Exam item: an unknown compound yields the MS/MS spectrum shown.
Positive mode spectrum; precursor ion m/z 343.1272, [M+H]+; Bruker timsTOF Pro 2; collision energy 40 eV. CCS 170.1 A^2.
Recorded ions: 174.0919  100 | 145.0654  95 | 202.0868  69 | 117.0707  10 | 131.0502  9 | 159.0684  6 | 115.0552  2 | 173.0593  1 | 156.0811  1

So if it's [M+H]+, the molecule itself is 343.1272 - 1.0073 = 342.1199 Da.
Mass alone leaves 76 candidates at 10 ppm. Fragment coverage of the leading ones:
C16H17F3N2O3 +2.3 ppm, 100%
C14H14N8O3 +3.0 ppm, 100%
C18H18N2O5 -4.8 ppm, 100%
Although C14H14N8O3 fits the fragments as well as C16H17F3N2O3 does, the formula is C16H17F3N2O3 (+2.3 ppm, RDBE 8).
Observed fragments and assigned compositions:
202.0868 C12H12NO2+, loss of C4H6F3NO
159.0684 C10H9NO+, loss of C6H9F3NO2
Which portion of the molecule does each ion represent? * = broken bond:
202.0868 *CN1C(=O)c2ccccc2C(C)(C)C1=O
The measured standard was 2-(4,4-dimethyl-1,3-dioxo-1,2,3,4-tetrahydroisoquinolin-2-yl)-N-methyl-N-(2,2,2-trifluoroethyl)acetamide (C16H17F3N2O3), SMILES CN(CC(F)(F)F)C(=O)CN1C(=O)c2ccccc2C(C)(C)C1=O.
